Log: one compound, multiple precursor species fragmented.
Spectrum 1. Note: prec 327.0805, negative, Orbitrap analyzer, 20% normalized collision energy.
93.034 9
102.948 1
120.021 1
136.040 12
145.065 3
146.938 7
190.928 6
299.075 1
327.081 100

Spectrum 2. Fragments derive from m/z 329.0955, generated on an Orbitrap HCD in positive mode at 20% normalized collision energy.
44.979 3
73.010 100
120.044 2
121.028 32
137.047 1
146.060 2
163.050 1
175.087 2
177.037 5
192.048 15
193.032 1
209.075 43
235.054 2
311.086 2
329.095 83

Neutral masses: 328.0878 from 327.0805 as [M-H]-, 328.0882 from 329.0955 as [M+H]+.
- Empirical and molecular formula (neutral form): C17H16N2O3S
- Note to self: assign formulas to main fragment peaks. from the [M+H]+ precursor, 209.075 C10H13N2OS+; 192.048 C10H10NOS+; 177.037 C10H9OS+; 121.028 C7H5O2+; 73.010 C3H5S+
- Propose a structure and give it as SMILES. O=C(NN=Cc1cccc(OC2CSC2)c1)c1ccccc1O
